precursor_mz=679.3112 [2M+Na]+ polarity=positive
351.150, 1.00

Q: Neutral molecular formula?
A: C16H22F2N2O3
Q: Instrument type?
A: Bruker timsTOF Pro 2
Q: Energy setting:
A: 40 eV
Q: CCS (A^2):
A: 261.3
